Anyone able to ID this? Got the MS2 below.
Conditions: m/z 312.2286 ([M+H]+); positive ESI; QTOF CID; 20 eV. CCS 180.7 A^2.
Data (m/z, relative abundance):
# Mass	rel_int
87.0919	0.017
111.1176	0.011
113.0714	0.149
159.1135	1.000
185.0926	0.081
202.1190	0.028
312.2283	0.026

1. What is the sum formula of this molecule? C16H29N3O3
2. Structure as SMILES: CCOC(=O)N1CCN(C(=O)NC2CCC(C)CC2C)CC1
3. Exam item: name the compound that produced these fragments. ethyl 4-[(2,4-dimethylcyclohexyl)carbamoyl]piperazine-1-carboxylate
